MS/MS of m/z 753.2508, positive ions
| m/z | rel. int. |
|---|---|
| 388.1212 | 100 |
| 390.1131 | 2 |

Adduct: [2M+Na]+
Neutral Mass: 365.1310
Formula: C19H19N5OS
Fragments: 388.1212 C19H19N5NaOS+
Instrument: Bruker timsTOF Pro 2
Collision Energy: 60 eV
Ccs: 273.6
